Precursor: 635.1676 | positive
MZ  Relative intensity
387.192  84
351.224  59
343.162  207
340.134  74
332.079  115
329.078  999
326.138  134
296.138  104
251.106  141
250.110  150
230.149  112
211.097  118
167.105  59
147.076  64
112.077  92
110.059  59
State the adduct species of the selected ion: [2M+Na]+. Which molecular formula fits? C14H15ClN4O2. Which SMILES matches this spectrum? CCCc1cc(C(=O)Nc2ccc(Cl)c(C(N)=O)c2)[nH]n1. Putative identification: N-(3-carbamoyl-4-chlorophenyl)-3-propyl-1H-pyrazole-5-carboxamide. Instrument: Bruker timsTOF Pro 2. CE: 60 eV. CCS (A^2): 244.3.
